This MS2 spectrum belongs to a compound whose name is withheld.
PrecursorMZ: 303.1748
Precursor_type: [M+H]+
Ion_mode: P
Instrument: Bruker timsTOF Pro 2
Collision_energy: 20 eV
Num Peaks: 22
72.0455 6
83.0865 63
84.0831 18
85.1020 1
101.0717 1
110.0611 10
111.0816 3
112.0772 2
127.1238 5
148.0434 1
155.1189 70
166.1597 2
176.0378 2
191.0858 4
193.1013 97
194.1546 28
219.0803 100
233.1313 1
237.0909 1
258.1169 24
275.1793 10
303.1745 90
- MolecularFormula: C14H26N2O3S
- Which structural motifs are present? amide, sulfonamide, piperidine
- SMILES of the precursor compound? CC(=C)C(C)(C)C(=O)N1CCCC(S(=O)(=O)N(C)C)C1
- What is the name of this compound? N,N-dimethyl-1-(2,2,3-trimethylbut-3-enoyl)piperidine-3-sulfonamide
